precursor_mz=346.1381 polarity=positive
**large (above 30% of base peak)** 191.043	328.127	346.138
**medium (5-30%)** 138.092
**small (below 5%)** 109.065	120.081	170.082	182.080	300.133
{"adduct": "[M+H]+", "formula": "C15H18F3N3O3", "precursor_ion": "C15H19F3N3O3+", "smiles": "c1(C)nn(CC(F)(F)F)cc1C(=O)N1CCC2(CC1)CC2C(=O)O", "instrument": "Bruker timsTOF Pro 2", "collision_energy": "20 eV", "ccs": "178.6"}
